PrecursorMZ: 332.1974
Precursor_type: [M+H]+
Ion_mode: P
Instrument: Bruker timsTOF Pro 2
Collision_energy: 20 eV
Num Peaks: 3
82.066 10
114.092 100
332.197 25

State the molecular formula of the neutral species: C18H25N3O3. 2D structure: COCCN(Cc1ccc(C#N)cc1)C(=O)C1CC(OC)CN1C.
